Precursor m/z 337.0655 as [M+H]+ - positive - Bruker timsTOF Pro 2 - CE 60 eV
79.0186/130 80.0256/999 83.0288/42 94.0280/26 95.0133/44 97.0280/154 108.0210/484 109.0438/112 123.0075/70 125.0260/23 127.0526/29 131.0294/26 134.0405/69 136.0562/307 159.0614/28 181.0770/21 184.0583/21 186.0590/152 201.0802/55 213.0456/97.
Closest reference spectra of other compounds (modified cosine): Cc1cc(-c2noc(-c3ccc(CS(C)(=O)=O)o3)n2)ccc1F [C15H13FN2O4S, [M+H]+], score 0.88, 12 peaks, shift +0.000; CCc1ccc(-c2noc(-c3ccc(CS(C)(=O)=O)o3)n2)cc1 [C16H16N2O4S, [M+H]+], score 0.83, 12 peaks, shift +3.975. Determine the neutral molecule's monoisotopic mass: 336.0580. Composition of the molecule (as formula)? C15H13FN2O4S. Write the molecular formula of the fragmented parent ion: C15H14FN2O4S+. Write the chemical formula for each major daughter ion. 213.0456 C12H6FN2O+, 80.0256 C5H4O+. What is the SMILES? Cc1ccc(-c2noc(-c3ccc(CS(C)(=O)=O)o3)n2)cc1F.
